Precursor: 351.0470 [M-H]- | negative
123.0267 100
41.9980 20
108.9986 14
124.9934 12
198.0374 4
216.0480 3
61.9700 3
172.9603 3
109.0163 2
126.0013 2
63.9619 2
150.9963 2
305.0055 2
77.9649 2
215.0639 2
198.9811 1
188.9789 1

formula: C15H16N2O4S2
smiles: CCOC(=O)NS(=O)(=O)c1cnccc1Sc1cccc(C)c1
instrument: Orbitrap ID-X
collision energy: NCE 60
